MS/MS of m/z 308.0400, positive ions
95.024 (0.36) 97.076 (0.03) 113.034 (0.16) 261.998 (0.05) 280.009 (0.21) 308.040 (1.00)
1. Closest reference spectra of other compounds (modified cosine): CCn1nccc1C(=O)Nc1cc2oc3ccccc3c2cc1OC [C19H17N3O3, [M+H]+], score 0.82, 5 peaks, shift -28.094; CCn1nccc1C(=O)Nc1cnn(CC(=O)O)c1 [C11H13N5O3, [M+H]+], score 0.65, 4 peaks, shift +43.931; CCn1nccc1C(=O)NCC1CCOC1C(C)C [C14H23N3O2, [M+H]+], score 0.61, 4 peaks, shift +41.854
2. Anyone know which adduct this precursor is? [M+H]+
3. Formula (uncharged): C13H14BrN3O
4. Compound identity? N-(4-bromo-3-methylphenyl)-1-ethyl-1H-pyrazole-5-carboxamide
5. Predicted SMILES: CCn1nccc1C(=O)Nc1ccc(Br)c(C)c1
6. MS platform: Orbitrap ID-X
7. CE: 20% (normalized)
